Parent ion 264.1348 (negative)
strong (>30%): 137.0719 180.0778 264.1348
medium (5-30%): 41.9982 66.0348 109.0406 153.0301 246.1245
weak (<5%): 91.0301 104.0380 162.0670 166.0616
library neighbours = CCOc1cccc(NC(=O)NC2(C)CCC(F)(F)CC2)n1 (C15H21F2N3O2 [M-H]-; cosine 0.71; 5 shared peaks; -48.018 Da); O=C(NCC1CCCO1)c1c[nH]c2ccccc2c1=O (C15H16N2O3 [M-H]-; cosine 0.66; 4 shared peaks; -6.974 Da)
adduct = [M-H]-
formula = C13H19N3O3
fragments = 180.0778 C8H10N3O2-, 137.0719 C7H9N2O-, 66.0348 C4H4N-
smiles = CN(CC1(O)CCCC1)C(=O)c1cc(C(N)=O)c[nH]1
instrument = Orbitrap ID-X, MSn scans merged into one pseudo-MS2
collision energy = NCE 20/40/45/60 merged
